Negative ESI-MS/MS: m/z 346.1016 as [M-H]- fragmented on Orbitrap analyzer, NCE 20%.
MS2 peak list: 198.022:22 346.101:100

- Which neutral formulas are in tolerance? C19H19ClFNO2 (+0.1 ppm), C20H17N3OS (-1.0 ppm), C9H22FN5O4S2 (-2.4 ppm); 39 CHNOPSFCl formulas within 5 ppm
- Which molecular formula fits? C20H17N3OS
- Present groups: aniline nitrogen, benzene ring, thiophene, pyrimidine
- Predicted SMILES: Cc1cccc(NCc2nc3scc(-c4ccccc4)c3c(=O)[nH]2)c1
